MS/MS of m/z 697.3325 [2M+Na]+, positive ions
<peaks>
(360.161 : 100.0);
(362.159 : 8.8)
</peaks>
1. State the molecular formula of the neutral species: C18H27NO3S
2. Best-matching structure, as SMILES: CC(NS(=O)(=O)CC1CCOCC1)c1ccc2c(c1)CCCC2
3. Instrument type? Bruker timsTOF Pro 2
4. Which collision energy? stepped 20/40/60 eV
5. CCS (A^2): 257.5
